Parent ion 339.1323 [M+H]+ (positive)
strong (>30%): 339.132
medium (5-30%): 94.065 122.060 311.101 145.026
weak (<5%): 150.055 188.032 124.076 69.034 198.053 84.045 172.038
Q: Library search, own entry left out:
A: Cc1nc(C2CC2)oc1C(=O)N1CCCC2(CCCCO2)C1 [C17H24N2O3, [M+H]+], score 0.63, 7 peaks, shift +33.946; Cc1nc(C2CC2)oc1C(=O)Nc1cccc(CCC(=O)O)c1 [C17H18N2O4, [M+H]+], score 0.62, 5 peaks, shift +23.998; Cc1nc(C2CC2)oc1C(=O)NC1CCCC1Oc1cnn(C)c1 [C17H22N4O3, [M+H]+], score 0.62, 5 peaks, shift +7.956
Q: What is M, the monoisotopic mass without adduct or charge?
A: 338.1242
Q: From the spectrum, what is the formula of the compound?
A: C17H17F3N2O2
Q: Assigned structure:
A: CCN(C(=O)c1oc(C2CC2)nc1C)c1ccc(C(F)(F)F)cc1
Q: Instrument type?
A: Bruker timsTOF Pro 2
Q: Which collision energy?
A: 20/40/60 eV combined
Q: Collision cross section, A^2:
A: 173.5
